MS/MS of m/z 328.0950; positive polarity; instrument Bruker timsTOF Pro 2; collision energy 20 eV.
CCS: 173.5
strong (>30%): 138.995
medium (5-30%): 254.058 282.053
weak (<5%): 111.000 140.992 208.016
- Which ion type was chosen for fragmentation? [M+H]+
- What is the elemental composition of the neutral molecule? C15H18ClNO5
- Canonical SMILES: CCOC(=O)C(C)(NC(=O)c1ccc(Cl)cc1)C(=O)OCC
